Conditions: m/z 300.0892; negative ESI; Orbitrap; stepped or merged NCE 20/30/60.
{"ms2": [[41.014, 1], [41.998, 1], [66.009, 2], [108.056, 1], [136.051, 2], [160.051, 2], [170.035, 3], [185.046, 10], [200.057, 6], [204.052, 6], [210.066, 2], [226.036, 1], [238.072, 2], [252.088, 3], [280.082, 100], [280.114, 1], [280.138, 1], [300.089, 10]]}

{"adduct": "[M-H]-", "formula": "C14H12FN5O2", "fragments": "280.082 C14H10N5O2-; 204.052 C8H6N5O2-", "smiles": "Cc1nc2nc(NC(=O)c3ccccc3F)[nH]n2c(=O)c1C", "name": "2-fluoro-N-(7-hydroxy-5,6-dimethyl[1,2,4]triazolo[1,5-a]pyrimidin-2-yl)benzamide"}
